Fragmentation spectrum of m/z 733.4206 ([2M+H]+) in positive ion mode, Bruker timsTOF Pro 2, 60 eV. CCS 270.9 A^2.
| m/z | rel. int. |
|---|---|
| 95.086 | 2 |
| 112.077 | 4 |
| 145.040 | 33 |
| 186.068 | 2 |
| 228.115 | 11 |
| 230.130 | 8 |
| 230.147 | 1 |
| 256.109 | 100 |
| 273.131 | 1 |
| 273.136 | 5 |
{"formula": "C21H26N4O2", "fragments": "273.136 C14H17N4O2+; 256.109 C14H14N3O2+; 230.130 C13H16N3O+; 228.115 C13H14N3O+; 145.040 C8H5N2O+", "smiles": "O=C(NCCC1=CCCC1)N1CCC(c2nc(-c3ccccc3)no2)CC1"}
